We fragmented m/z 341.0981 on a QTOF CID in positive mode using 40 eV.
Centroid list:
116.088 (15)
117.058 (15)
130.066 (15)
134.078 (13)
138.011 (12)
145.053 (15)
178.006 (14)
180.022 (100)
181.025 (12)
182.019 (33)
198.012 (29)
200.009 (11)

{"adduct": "[M+H]+", "precursor_ion": "C15H16ClF2N4O+", "formula": "C15H15ClF2N4O", "rdbe": "9", "smiles": "Clc1ccccc1-n1cc(C(=O)N2CCCCC2C(F)F)nn1"}
